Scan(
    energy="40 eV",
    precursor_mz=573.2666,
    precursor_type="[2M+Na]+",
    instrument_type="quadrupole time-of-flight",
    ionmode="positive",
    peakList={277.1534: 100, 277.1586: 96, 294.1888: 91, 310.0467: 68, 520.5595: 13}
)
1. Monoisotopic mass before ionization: 275.1382
2. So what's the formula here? C13H17N5O2
